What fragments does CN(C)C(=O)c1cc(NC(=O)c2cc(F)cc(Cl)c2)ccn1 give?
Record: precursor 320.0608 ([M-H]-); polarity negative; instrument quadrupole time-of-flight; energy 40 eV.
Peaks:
118.017	21
119.025	10	C6H3N2O-
119.031	2
128.992	41	C6H3ClF-
132.033	4
162.067	13	C8H8N3O-
165.067	4
175.040	2
190.063	100	C9H8N3O2-
206.017	2
212.046	2
228.012	2
240.061	2
248.017	4
320.061	60	C15H12ClFN3O2-
